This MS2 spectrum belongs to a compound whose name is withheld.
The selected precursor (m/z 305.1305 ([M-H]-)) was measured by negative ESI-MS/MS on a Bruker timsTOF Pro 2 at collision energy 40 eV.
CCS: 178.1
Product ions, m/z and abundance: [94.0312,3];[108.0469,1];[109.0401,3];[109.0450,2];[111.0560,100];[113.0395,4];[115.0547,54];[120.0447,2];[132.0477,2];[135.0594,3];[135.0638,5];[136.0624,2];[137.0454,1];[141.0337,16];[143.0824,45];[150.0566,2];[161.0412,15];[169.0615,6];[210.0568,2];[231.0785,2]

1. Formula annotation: C16H19FN2O3
2. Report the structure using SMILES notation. C(C=Cc1ccccc1F)C(=O)N1CC(OC)CC1C(N)=O
